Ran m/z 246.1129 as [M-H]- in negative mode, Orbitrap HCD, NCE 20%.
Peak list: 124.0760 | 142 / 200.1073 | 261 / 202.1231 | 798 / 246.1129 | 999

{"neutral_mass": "247.1208", "candidate_formulas": "C9H18ClN5O (+0.8 ppm), C8H18N5O2P (+1.5 ppm), C14H17NO3 (-2.7 ppm), C7H14FN7O2 (+3.5 ppm); 6 CHNOPSFCl formulas within 5 ppm", "formula": "C14H17NO3", "neutral_losses": "CO2 (carbon dioxide) to 202.1231, CH2O2 (formic acid (or H2O + CO)) to 200.1073", "smiles": "CC1(C(=O)O)CCCCN1C(=O)c1ccccc1"}
